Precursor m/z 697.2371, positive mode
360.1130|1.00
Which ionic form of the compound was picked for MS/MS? [2M+Na]+. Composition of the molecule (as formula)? C16H17F2N3O3. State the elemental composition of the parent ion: C32H34F4N6NaO6+. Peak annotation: 360.1130 C16H17F2N3NaO3+. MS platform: Bruker timsTOF Pro 2. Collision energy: 20/40/60 eV combined. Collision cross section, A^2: 239.8.
